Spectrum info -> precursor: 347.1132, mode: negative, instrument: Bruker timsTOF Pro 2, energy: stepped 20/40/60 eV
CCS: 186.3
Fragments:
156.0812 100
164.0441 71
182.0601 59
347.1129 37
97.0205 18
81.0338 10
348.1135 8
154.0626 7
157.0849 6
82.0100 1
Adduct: [M-H]-
Empirical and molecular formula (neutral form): C17H15F3N4O
Write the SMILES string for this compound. O=C(NCc1ccc2ccccc2c1)Nc1cnn(CC(F)(F)F)c1
